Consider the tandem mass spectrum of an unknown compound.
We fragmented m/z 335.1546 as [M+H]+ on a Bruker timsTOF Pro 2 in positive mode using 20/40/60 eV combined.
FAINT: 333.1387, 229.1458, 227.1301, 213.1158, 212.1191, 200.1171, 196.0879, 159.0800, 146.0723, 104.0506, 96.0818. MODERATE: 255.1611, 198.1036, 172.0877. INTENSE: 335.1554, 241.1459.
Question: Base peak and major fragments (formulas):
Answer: 255.1611 C15H19N4+; 241.1459 C14H17N4+; 212.1191 C13H14N3+; 198.1036 C12H12N3+; 172.0877 C10H10N3+
Question: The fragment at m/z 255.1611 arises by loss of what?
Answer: CH4O2S
Question: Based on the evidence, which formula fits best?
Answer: C16H22N4O2S
Question: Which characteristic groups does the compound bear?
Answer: tertiary amine, benzene ring, piperidine
Question: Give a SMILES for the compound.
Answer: CS(=O)(=O)CCN1CCCC(c2n[nH]c(-c3ccccc3)n2)C1
